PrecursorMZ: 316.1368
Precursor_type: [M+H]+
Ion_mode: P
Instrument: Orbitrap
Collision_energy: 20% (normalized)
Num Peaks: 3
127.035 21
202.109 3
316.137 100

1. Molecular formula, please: C16H15F2N5
2. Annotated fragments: 202.109 C10H12N5+, 127.035 C7H5F2+
3. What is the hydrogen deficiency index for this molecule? 11
4. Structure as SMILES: c1cc(F)cc(F)c1CNc1nccc(-n2nc(C)cc2C)n1
